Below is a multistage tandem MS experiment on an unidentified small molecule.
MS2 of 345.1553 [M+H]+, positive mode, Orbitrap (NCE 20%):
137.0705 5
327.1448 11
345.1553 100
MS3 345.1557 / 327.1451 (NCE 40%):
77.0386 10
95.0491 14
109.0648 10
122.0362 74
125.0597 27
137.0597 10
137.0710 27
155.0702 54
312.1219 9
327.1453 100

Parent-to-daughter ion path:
C17H21N4O4+, minus H2O gives C17H19N4O3+
Molecular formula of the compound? C17H20N4O4
Predicted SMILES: C1CN(c2cc(C(=O)Nc3cc(OC)cc(OC)c3)ncn2)CCO1
